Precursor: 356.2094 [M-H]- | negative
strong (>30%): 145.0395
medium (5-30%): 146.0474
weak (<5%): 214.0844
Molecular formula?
C19H27N5O2
Sum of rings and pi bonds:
9
What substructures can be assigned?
amide, methoxy, tertiary amine, benzene ring, piperazine, pyrrolidine, imidazole
Please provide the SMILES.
COc1ccc2nc(CN3CCN(CC(=O)N4CCCC4)CC3)[nH]c2c1
Instrument:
Orbitrap ID-X
Energy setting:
NCE 60
